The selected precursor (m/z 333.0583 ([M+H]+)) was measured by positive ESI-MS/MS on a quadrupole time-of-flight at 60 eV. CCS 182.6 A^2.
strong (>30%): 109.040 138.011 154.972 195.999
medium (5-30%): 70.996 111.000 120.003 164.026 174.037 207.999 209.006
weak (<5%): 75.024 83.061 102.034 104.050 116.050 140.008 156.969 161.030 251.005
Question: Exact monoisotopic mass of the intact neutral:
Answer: 332.0499
Question: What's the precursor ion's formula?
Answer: C15H14ClN4OS+
Question: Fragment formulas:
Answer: 251.005 C11H8ClN2OS+, 207.999 C10H7ClNS+, 195.999 C9H7ClNS+, 174.037 C10H8NS+, 161.030 C9H7NS+, 111.000 C6H4Cl+, 109.040 C5H5N2O+
Question: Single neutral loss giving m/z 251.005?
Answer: C4H6N2
Question: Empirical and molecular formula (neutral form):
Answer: C15H13ClN4OS
Question: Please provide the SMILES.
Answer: Cn1nccc1C(=O)NCc1cnc(-c2ccc(Cl)cc2)s1
Question: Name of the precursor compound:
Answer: N-{[2-(4-chlorophenyl)-1,3-thiazol-5-yl]methyl}-1-methyl-1H-pyrazole-5-carboxamide
